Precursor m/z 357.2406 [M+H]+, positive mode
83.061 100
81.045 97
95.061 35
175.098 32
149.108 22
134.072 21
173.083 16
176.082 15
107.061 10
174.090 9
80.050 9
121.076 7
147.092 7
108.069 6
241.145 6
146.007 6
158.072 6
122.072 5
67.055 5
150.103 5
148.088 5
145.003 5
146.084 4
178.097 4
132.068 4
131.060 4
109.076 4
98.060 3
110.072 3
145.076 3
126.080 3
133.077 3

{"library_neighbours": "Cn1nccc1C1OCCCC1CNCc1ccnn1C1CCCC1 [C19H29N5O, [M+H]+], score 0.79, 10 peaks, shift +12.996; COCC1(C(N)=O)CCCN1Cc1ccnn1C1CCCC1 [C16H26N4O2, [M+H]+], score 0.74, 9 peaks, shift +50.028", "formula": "C19H28N6O", "precursor_ion": "C19H29N6O+", "smiles": "c1cnc(C2C(NCc3ccnn3C3CCCC3)CCC(=O)N2C)n1C", "name": "(5R,6R)-5-{[(1-cyclopentyl-1H-pyrazol-5-yl)methyl]amino}-1-methyl-6-(1-methyl-1H-imidazol-2-yl)piperidin-2-one", "instrument": "Bruker timsTOF Pro 2", "collision_energy": "60 eV", "ccs": "183.1"}
